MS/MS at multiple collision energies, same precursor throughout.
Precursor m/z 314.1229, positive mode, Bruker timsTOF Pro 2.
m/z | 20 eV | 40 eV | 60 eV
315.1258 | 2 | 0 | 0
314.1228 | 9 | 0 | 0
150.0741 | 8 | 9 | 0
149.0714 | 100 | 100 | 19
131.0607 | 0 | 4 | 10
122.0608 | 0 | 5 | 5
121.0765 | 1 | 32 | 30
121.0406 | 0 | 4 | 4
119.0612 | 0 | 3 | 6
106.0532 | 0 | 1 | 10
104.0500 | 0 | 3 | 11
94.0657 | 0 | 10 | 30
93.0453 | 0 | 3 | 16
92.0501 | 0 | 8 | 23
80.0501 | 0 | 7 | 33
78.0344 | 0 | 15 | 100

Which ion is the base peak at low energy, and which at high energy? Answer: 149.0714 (C8H9N2O+) and 78.0344 (C5H4N+), respectively.
Which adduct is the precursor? [M+H]+
Formula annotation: C13H14F3N5O
Can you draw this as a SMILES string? FC(F)(F)Cn1cc(NC(=O)c2cccnc2N(C)C)cn1
What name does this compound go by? 2-(dimethylamino)-N-[1-(2,2,2-trifluoroethyl)-1H-pyrazol-4-yl]pyridine-3-carboxamide
